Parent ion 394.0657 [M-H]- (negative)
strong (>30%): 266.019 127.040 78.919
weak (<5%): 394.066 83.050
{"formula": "C18H22BrNO4", "rdbe": "8", "groups": "carboxylic acid, amide, benzene ring, aryl bromide", "smiles": "C(=O)(CC(C)(C)C(=O)O)N1CC2(CCOCC2)c2ccc(Br)cc21", "name": "4-{6-bromo-1,2-dihydrospiro[indole-3,4'-oxan]-1-yl}-2,2-dimethyl-4-oxobutanoic acid", "instrument": "Bruker timsTOF Pro 2", "collision_energy": "20/40/60 eV combined", "ccs": "182.4"}
